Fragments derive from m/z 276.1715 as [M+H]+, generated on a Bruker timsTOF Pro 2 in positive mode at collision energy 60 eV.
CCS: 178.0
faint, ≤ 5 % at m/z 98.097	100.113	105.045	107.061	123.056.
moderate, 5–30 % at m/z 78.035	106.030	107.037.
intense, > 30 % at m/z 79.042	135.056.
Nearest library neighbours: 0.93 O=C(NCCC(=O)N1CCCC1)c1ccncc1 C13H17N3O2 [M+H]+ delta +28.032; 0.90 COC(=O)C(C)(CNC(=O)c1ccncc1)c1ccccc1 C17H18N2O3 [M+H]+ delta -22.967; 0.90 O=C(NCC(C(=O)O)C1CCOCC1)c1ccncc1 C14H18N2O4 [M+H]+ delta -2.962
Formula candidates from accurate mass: C13H26NO3P (-2.9 ppm), C15H21N3O2 (+3.1 ppm), C14H26ClNO2 (-3.6 ppm); 9 CHNOPSFCl formulas within 10 ppm
Proposed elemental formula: C15H21N3O2
The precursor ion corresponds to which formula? C15H22N3O2+
Interpreted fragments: 135.056 C7H7N2O+, 123.056 C6H7N2O+, 107.061 C6H7N2+, 107.037 C6H5NO+, 106.030 C6H4NO+, 79.042 C5H5N+, 78.035 C5H4N+
Proper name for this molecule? N-[3-(3,3-dimethylpyrrolidin-1-yl)-3-oxopropyl]pyridine-4-carboxamide
Please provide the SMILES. CC1(C)CCN(C(=O)CCNC(=O)c2ccncc2)C1
